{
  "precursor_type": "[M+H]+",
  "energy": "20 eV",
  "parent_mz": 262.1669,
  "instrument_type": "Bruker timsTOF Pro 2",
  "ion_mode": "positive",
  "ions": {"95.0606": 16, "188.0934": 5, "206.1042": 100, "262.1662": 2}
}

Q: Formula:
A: C13H19N5O
Q: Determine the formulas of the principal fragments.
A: 206.1042 C9H12N5O+, 188.0934 C9H10N5+, 95.0606 C5H7N2+
Q: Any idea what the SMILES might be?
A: Cc1cnn(CC(=O)Nc2cnn(C(C)(C)C)c2)c1
